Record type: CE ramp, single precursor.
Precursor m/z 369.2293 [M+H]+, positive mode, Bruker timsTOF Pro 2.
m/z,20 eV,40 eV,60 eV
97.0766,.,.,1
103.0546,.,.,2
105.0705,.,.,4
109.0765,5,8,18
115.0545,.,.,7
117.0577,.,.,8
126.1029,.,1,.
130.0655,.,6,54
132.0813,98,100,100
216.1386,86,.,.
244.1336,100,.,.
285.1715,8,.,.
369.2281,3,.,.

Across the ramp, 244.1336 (C15H18NO2+) is the base peak at the low end and 132.0813 (C9H10N+) at the high end.
- Identify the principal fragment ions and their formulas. 244.1336 C15H18NO2+, 216.1386 C14H18NO+, 132.0813 C9H10N+, 130.0655 C9H8N+, 109.0765 C6H9N2+
- Formula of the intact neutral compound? C21H28N4O2
- Enter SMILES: Cc1cc(CNC(=O)C2Cc3ccccc3CN2C(=O)CC(C)C)n(C)n1
- Identified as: N-[(1,3-dimethyl-1H-pyrazol-5-yl)methyl]-2-(3-methylbutanoyl)-1,2,3,4-tetrahydroisoquinoline-3-carboxamide
